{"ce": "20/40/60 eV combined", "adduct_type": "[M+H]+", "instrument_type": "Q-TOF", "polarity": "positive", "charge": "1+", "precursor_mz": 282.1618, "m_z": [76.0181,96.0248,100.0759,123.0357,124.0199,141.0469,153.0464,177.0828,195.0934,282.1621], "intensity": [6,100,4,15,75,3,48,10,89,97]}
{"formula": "C14H20FN3O2", "smiles": "CC(CNC(=O)c1ccc(F)cn1)CN1CCOCC1", "name": "5-fluoro-N-[2-methyl-3-(morpholin-4-yl)propyl]pyridine-2-carboxamide"}
